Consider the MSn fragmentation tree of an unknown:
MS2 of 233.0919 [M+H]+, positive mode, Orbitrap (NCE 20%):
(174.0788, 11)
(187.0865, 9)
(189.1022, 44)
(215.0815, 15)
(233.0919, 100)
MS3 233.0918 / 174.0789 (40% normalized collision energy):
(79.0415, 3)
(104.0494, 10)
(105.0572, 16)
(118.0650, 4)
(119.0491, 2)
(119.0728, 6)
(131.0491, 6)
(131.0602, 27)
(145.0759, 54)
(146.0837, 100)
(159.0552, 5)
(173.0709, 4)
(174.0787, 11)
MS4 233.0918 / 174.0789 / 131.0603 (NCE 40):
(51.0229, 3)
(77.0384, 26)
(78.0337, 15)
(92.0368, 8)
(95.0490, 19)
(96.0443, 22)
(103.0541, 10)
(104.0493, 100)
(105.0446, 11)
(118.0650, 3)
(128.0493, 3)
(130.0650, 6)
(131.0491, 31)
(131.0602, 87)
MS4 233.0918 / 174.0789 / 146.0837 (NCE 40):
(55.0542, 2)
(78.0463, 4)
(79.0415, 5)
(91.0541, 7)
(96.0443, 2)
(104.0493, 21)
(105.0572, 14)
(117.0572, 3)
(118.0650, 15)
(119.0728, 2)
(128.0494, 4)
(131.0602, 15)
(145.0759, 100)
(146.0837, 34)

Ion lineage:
C12H13N2O3+, minus C2H3O2 gives C10H10N2O+, minus C2H3O gives C8H7N2+
C12H13N2O3+, minus C2H3O2 gives C10H10N2O+, minus CO gives C9H10N2+
Formula: C12H12N2O3
Smiles: c1cc(-n2nc(C(=O)O)cc2C)ccc1OC
